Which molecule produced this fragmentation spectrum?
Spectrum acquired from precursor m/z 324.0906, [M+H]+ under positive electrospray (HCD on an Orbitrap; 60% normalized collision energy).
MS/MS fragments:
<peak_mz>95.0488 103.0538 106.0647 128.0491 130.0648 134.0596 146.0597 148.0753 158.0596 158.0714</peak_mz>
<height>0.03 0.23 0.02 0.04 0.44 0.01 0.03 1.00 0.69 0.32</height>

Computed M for [M+H]+: 324.0906 - 1.0073 = 323.0833
Elemental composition C16H13N5OS (-2.3 ppm, RDBE 13), picked from 30 formulas within 5 ppm.
Given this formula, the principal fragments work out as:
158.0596 C10H8NO+, loss of C6H6N4S
146.0597 C9H8NO+, loss of C7H6N4S
130.0648 C9H8N+, loss of C7H6N4OS
128.0491 C9H6N+, loss of C7H8N4OS
ID: Cn1ccc2c(C(=O)Nc3cn[nH]c3-c3nccs3)cccc21  FORMULA: C16H13N5OS
